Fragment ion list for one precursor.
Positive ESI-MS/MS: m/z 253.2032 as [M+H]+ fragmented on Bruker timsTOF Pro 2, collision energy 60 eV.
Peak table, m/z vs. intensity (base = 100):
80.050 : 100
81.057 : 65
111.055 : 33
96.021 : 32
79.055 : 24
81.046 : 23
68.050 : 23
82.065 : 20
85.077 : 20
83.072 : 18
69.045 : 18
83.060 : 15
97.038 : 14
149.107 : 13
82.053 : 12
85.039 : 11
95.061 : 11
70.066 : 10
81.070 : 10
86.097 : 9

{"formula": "C13H24N4O", "smiles": "c1nnn(CC)c1C(=O)N(CCCC)CCCC"}
